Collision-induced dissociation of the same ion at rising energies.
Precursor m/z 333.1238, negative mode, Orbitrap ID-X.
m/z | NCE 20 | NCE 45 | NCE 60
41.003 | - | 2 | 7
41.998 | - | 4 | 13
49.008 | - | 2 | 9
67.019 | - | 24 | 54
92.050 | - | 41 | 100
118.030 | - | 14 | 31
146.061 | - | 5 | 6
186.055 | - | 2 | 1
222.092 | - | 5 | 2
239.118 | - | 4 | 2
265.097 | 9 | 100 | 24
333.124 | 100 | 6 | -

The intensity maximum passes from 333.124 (C20H17N2O3-) at low energy to 92.050 (C6H6N-) at high energy.
Adduct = [M-H]-
Fragments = 265.097 C16H13N2O2-, 118.030 C7H4NO-, 92.050 C6H6N-, 67.019 C4H3O-, 41.998 CNO-
Formula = C20H18N2O3
Smiles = Cc1cc(C)cc(NC(=O)c2ccc(NC(=O)c3ccco3)cc2)c1
